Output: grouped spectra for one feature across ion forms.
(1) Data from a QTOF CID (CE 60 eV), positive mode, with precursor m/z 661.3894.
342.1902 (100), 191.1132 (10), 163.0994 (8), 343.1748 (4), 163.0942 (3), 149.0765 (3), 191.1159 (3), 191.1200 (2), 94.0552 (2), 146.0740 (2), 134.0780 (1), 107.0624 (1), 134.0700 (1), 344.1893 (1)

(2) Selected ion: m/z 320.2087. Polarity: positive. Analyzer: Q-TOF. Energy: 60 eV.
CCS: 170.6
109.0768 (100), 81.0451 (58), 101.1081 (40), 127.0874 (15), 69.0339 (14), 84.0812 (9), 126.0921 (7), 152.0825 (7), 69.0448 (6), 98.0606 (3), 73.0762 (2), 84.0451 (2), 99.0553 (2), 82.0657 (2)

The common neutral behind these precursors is 319.2001 from 661.3894 as [2M+Na]+; 319.2014 from 320.2087 as [M+H]+.
- Identify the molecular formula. C16H25N5O2
- What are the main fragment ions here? from the [M+H]+ precursor, 127.0874 C6H11N2O+, 109.0768 C6H9N2+, 101.1081 C5H13N2+, 81.0451 C4H5N2+, 69.0339 C4H5O+
- Structure, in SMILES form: O=C(NCCCn1cccn1)N1CCCN(C(=O)C2CC2)CC1
